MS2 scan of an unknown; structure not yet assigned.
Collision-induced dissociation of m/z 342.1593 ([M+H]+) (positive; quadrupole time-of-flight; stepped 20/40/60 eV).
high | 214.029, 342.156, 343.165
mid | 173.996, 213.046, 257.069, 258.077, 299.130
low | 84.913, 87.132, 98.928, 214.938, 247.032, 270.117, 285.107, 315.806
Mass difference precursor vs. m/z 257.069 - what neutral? C5H11N. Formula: C14H23N5O3S. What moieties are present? amide; tertiary amine; sulfonamide; piperazine; pyrazole. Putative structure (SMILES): CCN1CCN(C(=O)c2cc3n(n2)CCN(C)S3(=O)=O)C(C)C1.
